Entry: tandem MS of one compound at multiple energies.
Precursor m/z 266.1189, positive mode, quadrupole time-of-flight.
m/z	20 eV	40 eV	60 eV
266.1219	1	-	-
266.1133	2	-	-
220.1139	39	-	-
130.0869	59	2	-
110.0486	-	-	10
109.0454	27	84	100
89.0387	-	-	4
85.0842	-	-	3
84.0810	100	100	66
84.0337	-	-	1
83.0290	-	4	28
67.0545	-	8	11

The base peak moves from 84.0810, C5H10N+, at the lowest energy to 109.0454, C7H6F+, at the highest.
Which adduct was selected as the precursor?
[M+H]+
Q: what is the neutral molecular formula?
C14H16FNO3
Compound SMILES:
O=C(Cc1ccc(F)cc1)NC1(C(=O)O)CCCC1
